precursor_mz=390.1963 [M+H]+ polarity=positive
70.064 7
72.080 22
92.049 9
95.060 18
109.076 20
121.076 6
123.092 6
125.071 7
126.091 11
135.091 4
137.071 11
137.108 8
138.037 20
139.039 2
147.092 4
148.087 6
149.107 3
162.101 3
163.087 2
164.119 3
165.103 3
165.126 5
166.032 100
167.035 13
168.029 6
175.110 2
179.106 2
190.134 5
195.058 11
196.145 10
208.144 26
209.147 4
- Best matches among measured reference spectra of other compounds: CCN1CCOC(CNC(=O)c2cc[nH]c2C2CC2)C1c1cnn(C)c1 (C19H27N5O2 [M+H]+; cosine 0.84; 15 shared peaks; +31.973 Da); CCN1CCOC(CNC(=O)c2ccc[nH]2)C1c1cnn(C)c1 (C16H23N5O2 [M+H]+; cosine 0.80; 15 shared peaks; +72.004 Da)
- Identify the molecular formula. C19H27N5O2S
- Substructures: amide, tertiary amine, thioether, pyridine, morpholine, pyrazole
- Structure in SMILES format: CCN1CCOC(CNC(=O)c2ncccc2CSC)C1c1cnn(C)c1
- MS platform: Bruker timsTOF Pro 2
- Energy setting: 40 eV
- CCS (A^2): 190.8
